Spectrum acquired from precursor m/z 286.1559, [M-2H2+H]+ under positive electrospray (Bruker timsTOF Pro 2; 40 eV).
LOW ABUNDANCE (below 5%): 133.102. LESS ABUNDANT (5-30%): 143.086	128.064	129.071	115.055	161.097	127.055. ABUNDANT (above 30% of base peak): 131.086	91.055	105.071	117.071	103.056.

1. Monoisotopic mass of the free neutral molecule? 289.1790
2. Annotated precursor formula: C16H20N3O2+
3. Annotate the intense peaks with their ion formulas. 131.086 C10H11+, 105.071 C8H9+, 91.055 C7H7+
4. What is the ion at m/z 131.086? C10H11+
5. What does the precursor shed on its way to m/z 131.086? C6H9N3O2
6. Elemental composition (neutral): C16H23N3O2
7. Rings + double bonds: 7
8. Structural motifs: amide, urea, benzene ring
9. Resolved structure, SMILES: C(C)(C)(NC(=O)NC)C(=O)NCC1(c2ccccc2)CC1
